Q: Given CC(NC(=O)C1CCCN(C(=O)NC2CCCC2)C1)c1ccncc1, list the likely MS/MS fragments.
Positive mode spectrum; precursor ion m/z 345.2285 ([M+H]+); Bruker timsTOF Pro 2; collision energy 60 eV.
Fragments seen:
77.0387,9 = C6H5+
78.0338,7 = C5H4N+
80.0497,34 = C5H6N+
84.0809,83 = C5H10N+
94.0652,5 = C6H8N+
106.0654,100 = C7H8N+
108.0687,5 = C6H8N2+
112.0762,7 = C6H10NO+
122.0839,8 = C7H10N2+
123.0918,24 = C7H11N2+
134.0480,5 = C7H6N2O+
149.0712,13 = C8H9N2O+
